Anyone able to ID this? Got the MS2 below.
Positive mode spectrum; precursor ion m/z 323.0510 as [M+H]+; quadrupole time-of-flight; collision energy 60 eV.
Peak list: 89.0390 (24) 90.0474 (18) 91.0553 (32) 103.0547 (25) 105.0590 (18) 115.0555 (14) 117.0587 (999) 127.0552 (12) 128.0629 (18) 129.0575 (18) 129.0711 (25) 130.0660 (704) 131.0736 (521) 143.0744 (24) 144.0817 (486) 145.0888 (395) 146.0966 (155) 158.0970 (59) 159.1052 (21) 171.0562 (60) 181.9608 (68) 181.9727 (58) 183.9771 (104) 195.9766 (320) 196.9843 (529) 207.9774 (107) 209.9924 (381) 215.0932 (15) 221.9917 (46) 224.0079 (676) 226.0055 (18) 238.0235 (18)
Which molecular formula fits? C13H15BrN4O
Compound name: 5-[(7-bromo-2,3,4,5-tetrahydro-1H-1-benzazepin-1-yl)methyl]-2,3-dihydro-1H-1,2,4-triazol-3-one
Structure, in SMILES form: N1(Cc2nc(=O)[nH][nH]2)CCCCc2cc(Br)ccc21
